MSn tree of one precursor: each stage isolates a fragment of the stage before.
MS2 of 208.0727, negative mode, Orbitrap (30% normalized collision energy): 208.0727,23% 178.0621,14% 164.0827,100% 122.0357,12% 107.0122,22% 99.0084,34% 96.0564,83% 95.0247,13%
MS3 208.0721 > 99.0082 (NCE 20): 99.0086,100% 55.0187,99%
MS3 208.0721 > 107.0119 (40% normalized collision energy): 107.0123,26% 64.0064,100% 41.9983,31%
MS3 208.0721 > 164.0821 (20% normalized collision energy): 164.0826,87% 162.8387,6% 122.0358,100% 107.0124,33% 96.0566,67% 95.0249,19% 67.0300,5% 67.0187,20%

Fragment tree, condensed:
C9H10N3O3- -(C5H7N3)-> C4H3O3-
C9H10N3O3- -(C5H9O2)-> C4HN3O-
C9H10N3O3- -(CO2)-> C8H10N3O-
- What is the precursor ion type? [M-H]-
- State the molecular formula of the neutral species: C9H11N3O3
- Connectivity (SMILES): Cn1cc(N2CC(C(=O)O)CC2=O)cn1
- Name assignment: 1-(1-methyl-1H-pyrazol-4-yl)-5-oxopyrrolidine-3-carboxylic acid
